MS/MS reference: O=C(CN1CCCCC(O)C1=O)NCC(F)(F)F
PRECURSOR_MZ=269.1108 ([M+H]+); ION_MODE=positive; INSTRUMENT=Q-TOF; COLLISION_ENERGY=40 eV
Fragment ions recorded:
ABUNDANT (30-100%): 114.0921 [C6H12NO+]. LESS ABUNDANT (5-30%): 70.0655 [C4H8N+]; 85.0653 [C5H9O+]; 96.0811 [C6H10N+]; 142.0869 [C7H12NO2+]. LOW ABUNDANCE (0-5%): 67.0532 [C5H7+]; 86.0975 [C5H12N+].
CCS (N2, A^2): 155.1
